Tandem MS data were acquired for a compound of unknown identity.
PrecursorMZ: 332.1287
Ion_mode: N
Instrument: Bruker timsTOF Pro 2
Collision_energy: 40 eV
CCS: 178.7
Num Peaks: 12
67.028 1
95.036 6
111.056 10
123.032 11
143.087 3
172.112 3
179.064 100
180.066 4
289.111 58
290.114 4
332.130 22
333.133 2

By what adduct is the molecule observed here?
[M-H]-
Molecular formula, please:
C16H20ClN5O
Structure, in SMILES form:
[nH]1nnc(CCC(=O)NCC2(c3cccc(Cl)c3)CCCC2)n1
